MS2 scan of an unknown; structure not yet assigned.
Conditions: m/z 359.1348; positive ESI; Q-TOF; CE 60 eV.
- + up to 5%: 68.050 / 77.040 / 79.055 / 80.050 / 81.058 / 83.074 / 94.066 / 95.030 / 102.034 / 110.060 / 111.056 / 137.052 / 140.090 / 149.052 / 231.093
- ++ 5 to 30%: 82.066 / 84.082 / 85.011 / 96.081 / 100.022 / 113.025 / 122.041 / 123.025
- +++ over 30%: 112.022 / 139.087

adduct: [M+H]+
formula: C18H19FN4OS
smiles: n1csc(CN2CCCCC2c2nnc(-c3ccccc3F)o2)c1C
